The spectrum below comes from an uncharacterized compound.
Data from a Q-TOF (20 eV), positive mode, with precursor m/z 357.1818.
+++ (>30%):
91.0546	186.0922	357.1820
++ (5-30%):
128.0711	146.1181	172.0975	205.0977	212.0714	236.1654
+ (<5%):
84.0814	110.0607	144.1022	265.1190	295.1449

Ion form [M+H]+; neutral M computed as 357.1818 - 1.0073 = 356.1745.
Filtering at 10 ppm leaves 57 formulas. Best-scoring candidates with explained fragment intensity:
C17H25FN2O5 -0.6 ppm, 78%
C13H24N8O2S +0.6 ppm, 91%
C20H24N2O4 +2.6 ppm, 100%
C14H25N6O3P +5.5 ppm, 96%
C20H24N2O4 (+2.6 ppm, RDBE 10) gives the best fit to the product ions.
Interpreting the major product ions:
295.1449 C18H19N2O2+, loss of C2H6O2
212.0714 C13H10NO2+, loss of C7H15NO2
205.0977 C11H13N2O2+, loss of C9H12O2
186.0922 C12H12NO+, loss of C8H13NO3
172.0975 C8H14NO3+, loss of C12H11NO
146.1181 C7H16NO2+, loss of C13H9NO2
128.0711 C6H10NO2+, loss of C14H15NO2
91.0546 C7H7+, loss of C13H18N2O4; benzyl/tropylium
84.0814 C5H10N+, loss of C15H15NO4; tetrahydropyridinium (piperidine type)
Substructures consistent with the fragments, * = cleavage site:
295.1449 *C1CCCN(C(=O)c2ccc(OCc3ccccc3)nc2)C1
212.0714 *C(=O)c1ccc(OCc2ccccc2)nc1
186.0922 *c1ccc(OCc2ccccc2)nc1
172.0975 *C(=O)N1CCCC(OCCO)C1
Spectrum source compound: O=C(c1ccc(OCc2ccccc2)nc1)N1CCCC(OCCO)C1, C20H24N2O4.
